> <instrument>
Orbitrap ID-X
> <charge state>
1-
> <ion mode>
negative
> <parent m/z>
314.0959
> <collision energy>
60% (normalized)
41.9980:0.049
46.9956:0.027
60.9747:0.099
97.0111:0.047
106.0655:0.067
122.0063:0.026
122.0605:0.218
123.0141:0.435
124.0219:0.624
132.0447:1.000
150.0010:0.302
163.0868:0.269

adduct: [M-H]-
candidate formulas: C13H21ClF3NS (-1.1 ppm), C16H17N3O2S (-3.1 ppm), C14H11F2N7 (-3.9 ppm), C11H20F2NO5P (-4.9 ppm); 24 CHNOPSFCl formulas within 5 ppm
formula: C16H17N3O2S
smiles: CNC(=O)Cc1ccc(NC(=O)c2cccnc2SC)cc1
